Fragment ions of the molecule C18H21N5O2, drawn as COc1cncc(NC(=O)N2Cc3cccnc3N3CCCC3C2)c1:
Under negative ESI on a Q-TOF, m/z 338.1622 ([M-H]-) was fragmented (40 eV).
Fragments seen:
82.066 13 C5H8N-
93.046 55 C5H5N2-
108.033 67
117.046 8 C7H5N2-
119.025 54 C6H3N2O-
123.057 63 C6H7N2O-
134.013 9
149.035 13 C7H5N2O2-
184.088 9 C11H10N3-
186.104 100 C11H12N3-
188.120 33 C11H14N3-
322.132 10 C17H16N5O2-
Collision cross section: 186.1
